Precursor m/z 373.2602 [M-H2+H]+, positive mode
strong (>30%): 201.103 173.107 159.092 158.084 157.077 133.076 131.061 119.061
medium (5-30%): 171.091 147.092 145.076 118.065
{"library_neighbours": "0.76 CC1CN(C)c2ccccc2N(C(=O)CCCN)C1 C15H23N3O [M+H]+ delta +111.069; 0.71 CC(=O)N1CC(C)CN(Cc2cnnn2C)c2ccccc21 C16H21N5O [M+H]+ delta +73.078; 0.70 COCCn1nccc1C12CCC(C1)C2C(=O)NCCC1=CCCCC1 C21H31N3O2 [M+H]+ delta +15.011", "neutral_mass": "374.2682", "formula": "C21H34N4O2", "fragments": "201.103 C12H13N2O+, 159.092 C10H11N2+, 133.076 C8H9N2+, 131.061 C8H7N2+, 119.061 C7H7N2+", "smiles": "COCCn1nccc1C12CCC(C1)C2C(=O)NCC(C)(C)N1CCCC1", "instrument": "Bruker timsTOF Pro 2", "collision_energy": "60 eV", "ccs": "192.0"}
